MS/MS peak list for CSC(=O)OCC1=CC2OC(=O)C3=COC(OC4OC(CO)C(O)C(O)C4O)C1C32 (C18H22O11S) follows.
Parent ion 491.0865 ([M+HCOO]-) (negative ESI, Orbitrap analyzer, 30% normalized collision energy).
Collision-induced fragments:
strong (>30%): 147.0450 [C9H7O2-]
medium (5-30%): 44.9978 [CHO2-] 191.0347 [C10H7O4-] 59.0135 [C2H3O2-] 67.0185 [C4H3O-]
weak (<5%): 165.0554 [C9H9O3-] 177.0377 [C10H9OS-] 119.0500 [C8H7O-] 195.0480 [C10H11O2S-] 89.0241 [C3H5O3-] 101.0242 [C4H5O3-] 46.9957 [CH3S-]
